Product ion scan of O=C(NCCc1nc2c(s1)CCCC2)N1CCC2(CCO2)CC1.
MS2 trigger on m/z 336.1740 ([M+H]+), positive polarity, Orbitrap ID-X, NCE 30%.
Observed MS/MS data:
209.0744;1.00 [C10H13N2OS+]
128.1067;0.27 [C7H14NO+]
166.0683;0.05 [C9H12NS+]
110.0960;0.03 [C7H12N+]
98.0960;0.03 [C6H12N+]
